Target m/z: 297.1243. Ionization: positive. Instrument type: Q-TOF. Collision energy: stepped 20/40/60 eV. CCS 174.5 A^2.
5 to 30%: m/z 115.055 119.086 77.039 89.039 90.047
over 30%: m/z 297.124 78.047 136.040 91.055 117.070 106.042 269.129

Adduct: [M+H]+
Neutral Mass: 296.1161
Candidate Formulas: C17H16N2O3 (+3.1 ppm), C14H20ClF3O (+5.2 ppm), C15H13FN6 (-5.2 ppm), C12H22F2N2S2 (-7.5 ppm), C17H19ClF2 (+9.1 ppm); 34 CHNOPSFCl formulas within 10 ppm
Formula: C17H16N2O3
Smiles: O=C(NCc1ccc([N+](=O)[O-])cc1)C1(c2ccccc2)CC1
